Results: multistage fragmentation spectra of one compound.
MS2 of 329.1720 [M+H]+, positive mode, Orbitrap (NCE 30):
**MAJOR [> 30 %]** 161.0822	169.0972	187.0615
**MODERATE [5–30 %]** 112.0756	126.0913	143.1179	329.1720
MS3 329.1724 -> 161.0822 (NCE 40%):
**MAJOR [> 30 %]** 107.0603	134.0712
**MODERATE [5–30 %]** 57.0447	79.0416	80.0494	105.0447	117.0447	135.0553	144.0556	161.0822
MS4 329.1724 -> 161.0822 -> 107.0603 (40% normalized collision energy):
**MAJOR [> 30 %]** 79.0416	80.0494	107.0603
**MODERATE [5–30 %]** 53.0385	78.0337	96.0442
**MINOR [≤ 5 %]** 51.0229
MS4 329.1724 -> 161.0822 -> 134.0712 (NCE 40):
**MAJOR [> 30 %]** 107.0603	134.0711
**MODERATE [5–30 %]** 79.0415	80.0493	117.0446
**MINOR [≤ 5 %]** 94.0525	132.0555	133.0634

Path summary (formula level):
C16H21N6O2+ -(C8H12N2O2)-> C8H9N4+ -(C2H2N2)-> C6H7N2+
C16H21N6O2+ -(C8H12N2O2)-> C8H9N4+ -(CHN)-> C7H8N3+
Formula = C16H20N6O2
Smiles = CN1CC(CCNC(=O)Nc2cnn(-c3ccncc3)c2)CC1=O
